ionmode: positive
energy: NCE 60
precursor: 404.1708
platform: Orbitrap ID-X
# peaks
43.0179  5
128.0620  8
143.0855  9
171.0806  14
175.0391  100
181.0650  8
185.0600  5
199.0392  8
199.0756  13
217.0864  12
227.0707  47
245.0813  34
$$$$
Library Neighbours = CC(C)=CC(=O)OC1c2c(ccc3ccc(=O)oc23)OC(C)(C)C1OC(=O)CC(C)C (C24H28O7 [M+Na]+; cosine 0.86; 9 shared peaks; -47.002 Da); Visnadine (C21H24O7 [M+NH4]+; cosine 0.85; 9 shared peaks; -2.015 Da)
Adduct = [M+NH4]+
Candidate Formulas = C21H22O7 (+1.1 ppm), C14H20ClFN8O2 (-3.1 ppm), C15H23F4N2O3P (-3.3 ppm), C13H25F2N4O3PS (+4.3 ppm); 64 CHNOPSFCl formulas within 5 ppm
Formula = C21H22O7
Class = Phenylpropanoids and polyketides > Coumarins and derivatives > Pyranocoumarins
Groups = ester; benzene ring
Name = Pteryxin
Smiles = CC=C(C)C(=O)OC1c2c(ccc3ccc(=O)oc23)OC(C)(C)C1OC(C)=O
Main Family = Apiaceae
